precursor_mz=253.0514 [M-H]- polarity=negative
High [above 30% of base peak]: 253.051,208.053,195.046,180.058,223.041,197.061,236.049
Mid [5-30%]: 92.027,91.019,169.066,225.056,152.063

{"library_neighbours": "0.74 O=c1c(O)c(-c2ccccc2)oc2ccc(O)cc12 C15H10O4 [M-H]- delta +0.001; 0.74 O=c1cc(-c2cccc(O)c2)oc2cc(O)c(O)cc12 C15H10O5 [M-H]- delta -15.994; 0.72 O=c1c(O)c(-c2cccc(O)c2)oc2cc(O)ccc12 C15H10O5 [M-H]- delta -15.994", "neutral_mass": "254.0579", "candidate_formulas": "C16H6N4 (-2.2 ppm), C15H10O4 (+3.0 ppm), C13H15FS2 (-4.9 ppm); 13 CHNOPSFCl formulas within 5 ppm", "formula": "C15H10O4", "precursor_ion": "C15H9O4-", "np_class": "Shikimates and Phenylpropanoids > Flavonoids", "groups": "phenol, benzene ring", "smiles": "O=c1c(O)c(-c2ccccc2)oc2cc(O)ccc12", "name": "3,7-dihydroxyflavone", "reported_from": "Zuccagnia punctata", "instrument": "Orbitrap ID-X", "collision_energy": "NCE 60%"}
